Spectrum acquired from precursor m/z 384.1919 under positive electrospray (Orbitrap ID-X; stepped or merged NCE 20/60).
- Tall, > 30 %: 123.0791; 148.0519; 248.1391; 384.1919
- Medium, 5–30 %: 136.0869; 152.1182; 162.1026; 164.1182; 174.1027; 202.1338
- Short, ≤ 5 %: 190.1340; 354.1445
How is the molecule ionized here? [M+H]+
What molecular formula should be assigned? C21H25N3O4
Elucidated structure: CCCc1nc(C)cc(N2CC3c4cccc(OC)c4OCC3(C(=O)O)C2)n1
